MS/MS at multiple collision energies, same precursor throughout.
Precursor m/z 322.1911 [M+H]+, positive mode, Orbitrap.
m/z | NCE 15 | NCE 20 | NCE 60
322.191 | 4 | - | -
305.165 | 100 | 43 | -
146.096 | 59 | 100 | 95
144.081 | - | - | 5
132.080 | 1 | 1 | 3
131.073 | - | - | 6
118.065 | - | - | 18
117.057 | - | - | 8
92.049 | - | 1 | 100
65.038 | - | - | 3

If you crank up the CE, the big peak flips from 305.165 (C20H21N2O+) to 92.049 (C6H6N+).
For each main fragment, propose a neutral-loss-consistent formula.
305.165 C20H21N2O+; 146.096 C10H12N+; 118.065 C8H8N+; 92.049 C6H6N+
Chemical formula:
C20H23N3O
Any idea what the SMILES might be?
NC1c2ccccc2CC1NC(=O)C1(c2cccnc2)CCCC1
